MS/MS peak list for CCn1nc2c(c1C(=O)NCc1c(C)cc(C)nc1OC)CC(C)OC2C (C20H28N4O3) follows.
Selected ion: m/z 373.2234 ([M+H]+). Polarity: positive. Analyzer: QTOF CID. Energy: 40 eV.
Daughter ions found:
peak,m/z,Intensity
1,150.0920,1.00
2,120.0813,0.35
3,138.0918,0.14
4,122.0968,0.07
5,135.0685,0.05
6,163.0871,0.05
7,207.1134,0.04
Collision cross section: 198.3
